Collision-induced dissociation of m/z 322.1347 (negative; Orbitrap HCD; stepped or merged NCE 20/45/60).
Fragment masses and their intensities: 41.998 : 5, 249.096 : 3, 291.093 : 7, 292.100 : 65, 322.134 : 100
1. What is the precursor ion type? [M-H]-
2. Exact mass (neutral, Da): 323.1434
3. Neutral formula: C19H18FN3O
4. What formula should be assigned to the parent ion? C19H17FN3O-
5. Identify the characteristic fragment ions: 41.998 = cyanate
6. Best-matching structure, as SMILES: CNCc1ccc(-c2[nH]c3cc(F)cc4c3c2CCNC4=O)cc1
7. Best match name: Rucaparib
